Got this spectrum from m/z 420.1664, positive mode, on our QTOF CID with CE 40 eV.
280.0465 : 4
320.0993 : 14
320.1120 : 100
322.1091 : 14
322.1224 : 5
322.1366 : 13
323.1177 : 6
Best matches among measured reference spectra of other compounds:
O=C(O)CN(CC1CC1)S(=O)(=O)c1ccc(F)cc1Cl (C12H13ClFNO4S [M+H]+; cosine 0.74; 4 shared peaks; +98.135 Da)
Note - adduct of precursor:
[M+Na]+
Give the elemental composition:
C19H28ClN3O4
Main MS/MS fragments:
320.1120 C14H20ClN3NaO2+
From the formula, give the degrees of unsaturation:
7
Structure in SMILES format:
CC(C)(C)OC(=O)N1CCN(CC(=O)NCCOc2ccc(Cl)cc2)CC1
Name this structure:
tert-butyl 4-({[2-(4-chlorophenoxy)ethyl]carbamoyl}methyl)piperazine-1-carboxylate
